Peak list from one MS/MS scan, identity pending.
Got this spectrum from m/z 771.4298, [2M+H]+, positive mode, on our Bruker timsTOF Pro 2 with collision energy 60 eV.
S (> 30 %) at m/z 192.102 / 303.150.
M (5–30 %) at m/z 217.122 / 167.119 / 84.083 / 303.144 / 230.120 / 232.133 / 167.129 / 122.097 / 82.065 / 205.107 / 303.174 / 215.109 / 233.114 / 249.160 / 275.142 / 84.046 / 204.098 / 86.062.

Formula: C20H27N5O3
Smiles: c12cc(OC)c(OC)cc1CCN(C(=O)c1nnn(C3CCNCC3)c1C)C2
Name: 6,7-dimethoxy-2-[5-methyl-1-(piperidin-4-yl)-1H-1,2,3-triazole-4-carbonyl]-1,2,3,4-tetrahydroisoquinoline
